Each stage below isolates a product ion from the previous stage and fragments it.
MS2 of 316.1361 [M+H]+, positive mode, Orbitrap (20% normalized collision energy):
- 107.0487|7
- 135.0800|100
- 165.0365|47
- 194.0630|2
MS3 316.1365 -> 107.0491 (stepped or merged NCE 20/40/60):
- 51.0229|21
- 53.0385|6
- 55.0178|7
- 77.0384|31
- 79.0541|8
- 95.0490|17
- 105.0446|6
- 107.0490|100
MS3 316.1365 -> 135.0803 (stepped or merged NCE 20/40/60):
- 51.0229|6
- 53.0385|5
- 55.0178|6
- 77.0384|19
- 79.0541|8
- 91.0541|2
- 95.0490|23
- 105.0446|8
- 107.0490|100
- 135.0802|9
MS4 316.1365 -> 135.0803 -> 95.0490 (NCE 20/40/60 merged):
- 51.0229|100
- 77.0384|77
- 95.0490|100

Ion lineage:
C18H22NO2S+ -(C11H15NOS)-> C7H7O+
C18H22NO2S+ -(C9H11NOS)-> C9H11O+ -(C3H4)-> C6H7O+
Composition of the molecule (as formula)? C18H21NO2S. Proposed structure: O(CC)c1ccc(CNC(=O)c2cc3c(s2)CCCC3)cc1.
